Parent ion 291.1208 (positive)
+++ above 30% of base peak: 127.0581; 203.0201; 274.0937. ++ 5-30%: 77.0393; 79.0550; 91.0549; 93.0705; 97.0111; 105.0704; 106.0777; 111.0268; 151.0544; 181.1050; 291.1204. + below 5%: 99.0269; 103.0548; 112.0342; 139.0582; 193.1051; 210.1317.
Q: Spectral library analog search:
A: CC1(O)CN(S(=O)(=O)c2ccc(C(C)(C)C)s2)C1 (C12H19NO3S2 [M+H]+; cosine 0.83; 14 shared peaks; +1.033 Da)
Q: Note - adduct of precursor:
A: [M+H]+
Q: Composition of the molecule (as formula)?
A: C12H22N2O2S2
Q: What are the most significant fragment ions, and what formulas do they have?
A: 274.0937 C12H20NO2S2+, 203.0201 C8H11O2S2+, 127.0581 C7H11S+
Q: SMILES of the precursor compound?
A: CC(C)(N)CNS(=O)(=O)c1ccc(C(C)(C)C)s1
Q: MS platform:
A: Bruker timsTOF Pro 2
Q: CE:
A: 20/40/60 eV combined
